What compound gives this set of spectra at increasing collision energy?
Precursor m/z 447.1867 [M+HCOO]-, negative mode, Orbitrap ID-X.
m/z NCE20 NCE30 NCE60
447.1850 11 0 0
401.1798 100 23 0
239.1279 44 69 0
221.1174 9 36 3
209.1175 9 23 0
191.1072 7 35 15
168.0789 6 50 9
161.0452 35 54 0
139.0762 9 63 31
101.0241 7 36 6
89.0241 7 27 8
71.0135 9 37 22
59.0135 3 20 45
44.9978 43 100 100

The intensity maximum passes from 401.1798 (C19H29O9-) at low energy to 44.9978 (CHO2-) at high energy.
Main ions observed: 401.1798 C19H29O9-, 239.1279 C13H19O4-, 221.1174 C13H17O3-, 209.1175 C12H17O3-, 191.1072 C12H15O2-, 168.0789 C9H12O3-, 161.0452 C6H9O5-, 139.0762 C8H11O2-
Formula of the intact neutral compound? C19H30O9
Biosynthetic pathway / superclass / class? Terpenoids; Apocarotenoids
Structure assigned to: Spionoside B
Enter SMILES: CC(C=CC1(O)C2(C)COC1(C)CC(=O)C2)OC1OC(CO)C(O)C(O)C1O
Genus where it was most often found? Capparis
